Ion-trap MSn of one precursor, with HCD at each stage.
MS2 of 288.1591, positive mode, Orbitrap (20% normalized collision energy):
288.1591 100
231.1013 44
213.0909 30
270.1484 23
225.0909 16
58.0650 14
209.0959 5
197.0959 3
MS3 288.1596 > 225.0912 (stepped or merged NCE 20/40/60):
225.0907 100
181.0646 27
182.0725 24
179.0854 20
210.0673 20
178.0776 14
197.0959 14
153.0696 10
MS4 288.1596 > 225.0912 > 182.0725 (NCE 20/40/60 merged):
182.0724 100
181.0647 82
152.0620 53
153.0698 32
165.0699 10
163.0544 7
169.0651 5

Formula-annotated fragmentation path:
C17H22NO3+ -(C2H9NO)-> C15H13O2+ -(C2H3O)-> C13H10O+
Q: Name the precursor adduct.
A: [M+H]+
Q: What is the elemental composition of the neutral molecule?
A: C17H21NO3
Q: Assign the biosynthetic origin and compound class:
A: Alkaloids; Tyrosine alkaloids; Amarylidaceae alkaloids
Q: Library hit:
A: galanthamine
Q: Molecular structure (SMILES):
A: c1cc(OC)c2c3c1CN(C)CCC31C=CC(O)CC1O2
